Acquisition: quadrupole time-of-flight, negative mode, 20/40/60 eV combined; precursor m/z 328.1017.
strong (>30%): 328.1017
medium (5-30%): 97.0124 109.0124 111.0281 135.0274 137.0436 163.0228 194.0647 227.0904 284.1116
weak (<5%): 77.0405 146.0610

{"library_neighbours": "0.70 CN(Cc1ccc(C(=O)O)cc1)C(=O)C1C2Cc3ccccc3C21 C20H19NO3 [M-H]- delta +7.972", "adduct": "[M-H]-", "formula": "C18H19NO3S", "precursor_ion": "C18H18NO3S-", "smiles": "Cc1ccsc1C1CC1C(=O)N(C)Cc1ccc(C(=O)O)cc1"}
